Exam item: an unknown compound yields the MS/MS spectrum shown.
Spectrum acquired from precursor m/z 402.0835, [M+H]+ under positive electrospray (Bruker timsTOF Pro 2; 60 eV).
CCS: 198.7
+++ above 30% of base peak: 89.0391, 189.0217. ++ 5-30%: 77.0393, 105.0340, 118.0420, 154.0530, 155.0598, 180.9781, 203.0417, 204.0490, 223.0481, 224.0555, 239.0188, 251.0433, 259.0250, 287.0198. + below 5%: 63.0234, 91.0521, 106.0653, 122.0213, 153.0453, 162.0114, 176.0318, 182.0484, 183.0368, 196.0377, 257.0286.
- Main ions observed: 287.0198 C12H7ClF3N2O+, 259.0250 C11H7ClF3N2+, 223.0481 C11H6F3N2+, 189.0217 C10H6ClN2+, 180.9781 C5HClF3N2+, 155.0598 C10H7N2+, 105.0340 C7H5O+, 89.0391 C7H5+
- Which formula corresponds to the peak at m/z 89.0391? C7H5+
- Which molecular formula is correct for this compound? C17H15ClF3N3O3
- Can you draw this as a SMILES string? O=C(NCC1(C(=O)O)CC1)c1ccc(Cn2cc(Cl)c(C(F)(F)F)n2)cc1
